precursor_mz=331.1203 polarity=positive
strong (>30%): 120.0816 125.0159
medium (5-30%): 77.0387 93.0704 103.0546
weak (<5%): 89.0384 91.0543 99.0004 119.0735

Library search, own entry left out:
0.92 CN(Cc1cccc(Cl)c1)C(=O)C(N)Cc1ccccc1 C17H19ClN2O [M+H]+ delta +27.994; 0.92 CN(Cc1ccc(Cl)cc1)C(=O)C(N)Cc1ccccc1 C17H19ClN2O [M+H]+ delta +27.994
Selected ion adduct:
[M+H]+
Determine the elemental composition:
C18H19ClN2O2
Assigned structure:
CC(=O)NC(Cc1ccccc1)C(=O)NCc1ccc(Cl)cc1
Instrument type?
Bruker timsTOF Pro 2
Which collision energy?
60 eV
CCS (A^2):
251.5
